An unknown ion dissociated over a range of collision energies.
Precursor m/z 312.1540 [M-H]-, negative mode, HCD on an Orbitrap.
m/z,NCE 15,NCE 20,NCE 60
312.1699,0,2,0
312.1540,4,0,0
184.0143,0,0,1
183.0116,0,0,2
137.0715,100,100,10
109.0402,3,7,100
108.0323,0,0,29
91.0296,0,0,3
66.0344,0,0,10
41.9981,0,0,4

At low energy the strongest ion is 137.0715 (C7H9N2O-), but at high energy 109.0402 (C5H5N2O-) outgrows it.
formula: C15H21F2N3O2
smiles: FC1(F)CCC(C)(NC(=O)Nc2cccc(OCC)n2)CC1
